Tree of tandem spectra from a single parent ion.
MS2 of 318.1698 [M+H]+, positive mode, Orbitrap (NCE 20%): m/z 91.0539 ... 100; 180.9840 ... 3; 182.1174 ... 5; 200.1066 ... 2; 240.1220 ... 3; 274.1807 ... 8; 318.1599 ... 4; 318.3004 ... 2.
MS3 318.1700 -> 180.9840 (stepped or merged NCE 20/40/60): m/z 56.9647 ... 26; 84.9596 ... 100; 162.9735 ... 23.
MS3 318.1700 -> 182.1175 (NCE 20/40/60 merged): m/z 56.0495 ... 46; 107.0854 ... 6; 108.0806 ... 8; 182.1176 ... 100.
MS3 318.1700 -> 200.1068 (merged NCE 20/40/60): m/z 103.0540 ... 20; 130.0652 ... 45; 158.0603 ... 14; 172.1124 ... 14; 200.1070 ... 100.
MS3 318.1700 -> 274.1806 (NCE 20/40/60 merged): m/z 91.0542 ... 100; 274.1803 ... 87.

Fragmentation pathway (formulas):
C18H24NO4+ -(C8H8O2)-> C10H16NO2+
C18H24NO4+ -(C5H10O3)-> C13H14NO+
C18H24NO4+ -(CO2)-> C17H24NO2+
Candidate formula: C18H23NO4. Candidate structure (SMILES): O=C(O)C1CC(C2CCN(C(=O)OCc3ccccc3)CC2)C1.
